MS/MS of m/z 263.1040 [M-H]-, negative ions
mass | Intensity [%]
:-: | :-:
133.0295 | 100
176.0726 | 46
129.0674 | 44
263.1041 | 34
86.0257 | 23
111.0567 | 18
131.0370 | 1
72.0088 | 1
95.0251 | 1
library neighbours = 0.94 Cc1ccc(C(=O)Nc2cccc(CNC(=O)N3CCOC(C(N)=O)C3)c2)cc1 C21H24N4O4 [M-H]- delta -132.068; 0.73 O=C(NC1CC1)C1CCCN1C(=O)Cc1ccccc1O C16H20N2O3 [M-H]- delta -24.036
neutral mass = 264.1110
formula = C13H16N2O4
fragments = 176.0726 C10H10NO2-, 133.0295 C8H5O2-, 129.0674 C5H9N2O2-, 111.0567 C5H7N2O-, 86.0257 C3H4NO2-
smiles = NC(=O)C1CN(C(=O)Cc2ccccc2O)CCO1
instrument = Bruker timsTOF Pro 2
collision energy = 20 eV
ccs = 153.9
